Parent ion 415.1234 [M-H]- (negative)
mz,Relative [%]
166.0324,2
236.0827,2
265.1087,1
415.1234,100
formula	C23H20N4O2S
smiles	O=C(CSc1ccccc1)N1CCc2nc3cc(-c4ccccc4)[nH]n3c(=O)c2C1
instrument	Orbitrap ID-X
collision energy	NCE 20
